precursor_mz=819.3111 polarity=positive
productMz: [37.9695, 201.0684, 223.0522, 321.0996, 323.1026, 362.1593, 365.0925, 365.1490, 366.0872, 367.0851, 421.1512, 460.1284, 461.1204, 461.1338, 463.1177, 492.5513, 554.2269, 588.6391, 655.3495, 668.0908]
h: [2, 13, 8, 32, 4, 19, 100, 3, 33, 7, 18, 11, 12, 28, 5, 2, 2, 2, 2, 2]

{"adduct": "[2M+Na]+", "formula": "C17H26N4O5S", "instrument": "Bruker timsTOF Pro 2", "collision_energy": "60 eV", "ccs": "278.5"}
